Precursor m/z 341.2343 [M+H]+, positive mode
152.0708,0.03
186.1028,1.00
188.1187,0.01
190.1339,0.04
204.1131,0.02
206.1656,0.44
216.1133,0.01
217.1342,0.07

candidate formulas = C17H29FN4O2 (-1.3 ppm), C20H28N4O (+2.1 ppm), C10H29FN10S (-3.3 ppm), C19H33ClN2O (-3.3 ppm); 11 CHNOPSFCl formulas within 5 ppm
formula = C20H28N4O
fragments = 217.1342 C13H17N2O+; 186.1028 C11H12N3+
smiles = Cc1cc(C)n(-c2ccc(CNC3CCCC34CCOCC4)cn2)n1
instrument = Orbitrap ID-X
collision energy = NCE 30
